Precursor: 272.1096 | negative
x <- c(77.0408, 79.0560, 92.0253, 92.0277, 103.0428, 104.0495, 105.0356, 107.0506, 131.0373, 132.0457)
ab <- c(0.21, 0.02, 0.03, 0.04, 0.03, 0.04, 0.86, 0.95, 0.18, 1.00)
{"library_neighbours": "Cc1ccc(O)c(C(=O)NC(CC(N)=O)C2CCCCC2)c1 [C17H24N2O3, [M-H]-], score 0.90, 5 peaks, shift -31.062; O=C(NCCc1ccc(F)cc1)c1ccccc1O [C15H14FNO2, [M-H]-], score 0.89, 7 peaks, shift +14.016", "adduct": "[M-H]-", "neutral_mass": "273.1165", "candidate_formulas": "C16H16FNO2 (+1.4 ppm), C8H15N7O4 (-6.1 ppm), C9H13F2N7O (+7.0 ppm); 21 CHNOPSFCl formulas within 10 ppm", "formula": "C16H16FNO2", "precursor_ion": "C16H15FNO2-", "smiles": "O=C(NCCc1ccc(F)cc1)c1cc(C)ccc1O", "instrument": "Bruker timsTOF Pro 2", "collision_energy": "60 eV", "ccs": "167.1"}
